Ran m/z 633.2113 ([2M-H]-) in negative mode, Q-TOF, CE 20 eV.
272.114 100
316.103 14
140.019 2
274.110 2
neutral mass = 317.1097
formula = C14H20FNO4S
precursor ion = C28H39F2N2O8S2-
smiles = Cc1cc(C)c(S(=O)(=O)N(C)CCF)c(C)c1CC(=O)O
